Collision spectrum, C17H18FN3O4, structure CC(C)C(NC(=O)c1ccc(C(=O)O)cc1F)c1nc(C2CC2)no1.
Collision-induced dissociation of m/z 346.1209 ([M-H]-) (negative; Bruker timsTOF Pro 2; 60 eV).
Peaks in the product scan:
# +++, over 30%
89.028, 117.022 [C7H3NO-]
# ++, 5 to 30%
88.020, 178.098 [C9H12N3O-]
# +, up to 5%
90.035, 145.040 [C8H5N2O-], 157.053
